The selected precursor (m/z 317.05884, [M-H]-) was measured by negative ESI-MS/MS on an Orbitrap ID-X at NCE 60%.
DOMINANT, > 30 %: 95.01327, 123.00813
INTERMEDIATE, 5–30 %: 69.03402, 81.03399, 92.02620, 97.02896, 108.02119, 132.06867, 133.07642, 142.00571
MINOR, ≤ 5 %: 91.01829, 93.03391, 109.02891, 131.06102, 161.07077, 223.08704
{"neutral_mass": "318.0674", "formula": "C15H14N2O4S", "rdbe": "10", "groups": "aniline nitrogen; sulfonamide; benzene ring; pyridine", "smiles": "c1ccc2c(c1S(=O)(=O)Nc1cnc3c(c1)CCC3)OCO2"}
